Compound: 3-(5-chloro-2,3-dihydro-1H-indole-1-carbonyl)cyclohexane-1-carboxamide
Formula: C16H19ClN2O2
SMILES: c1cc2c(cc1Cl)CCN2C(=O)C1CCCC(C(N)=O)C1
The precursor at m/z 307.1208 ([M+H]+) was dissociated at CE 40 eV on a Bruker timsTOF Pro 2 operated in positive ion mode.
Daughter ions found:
180.0219 100
152.0272 53
262.1003 37
126.0922 26
162.0107 22
81.0707 16
154.0869 12
145.0529 12
154.0425 12
117.0575 8
109.0653 7
290.0947 6
CCS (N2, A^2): 171.7
